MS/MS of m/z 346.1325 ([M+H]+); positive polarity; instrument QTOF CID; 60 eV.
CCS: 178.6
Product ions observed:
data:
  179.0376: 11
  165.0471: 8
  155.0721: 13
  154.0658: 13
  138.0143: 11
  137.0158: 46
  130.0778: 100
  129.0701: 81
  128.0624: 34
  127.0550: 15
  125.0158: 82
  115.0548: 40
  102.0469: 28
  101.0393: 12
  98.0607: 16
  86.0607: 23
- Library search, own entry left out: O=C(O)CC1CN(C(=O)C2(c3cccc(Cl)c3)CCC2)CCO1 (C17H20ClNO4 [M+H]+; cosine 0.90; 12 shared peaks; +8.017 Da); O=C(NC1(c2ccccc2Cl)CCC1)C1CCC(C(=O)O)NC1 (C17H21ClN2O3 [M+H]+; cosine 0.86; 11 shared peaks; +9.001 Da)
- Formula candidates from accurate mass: C10H22Cl2FN7O (+1.5 ppm), C18H20ClN3O2 (+2.4 ppm), C15H24Cl2F3N (+4.2 ppm), C11H16F5N5O2 (+8.1 ppm); 65 CHNOPSFCl formulas within 10 ppm
- Anyone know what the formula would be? C18H20ClN3O2
- Determine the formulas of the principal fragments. 137.0158 C8H6Cl+; 130.0778 C10H10+; 129.0701 C10H9+; 128.0624 C10H8+; 125.0158 C7H6Cl+; 115.0548 C9H7+; 102.0469 C8H6+; 86.0607 C4H8NO+
- Any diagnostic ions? 125.0158 = chlorobenzyl
- Proposed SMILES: O=C1CCCN1CCc1nc(C2(c3cccc(Cl)c3)CCC2)no1
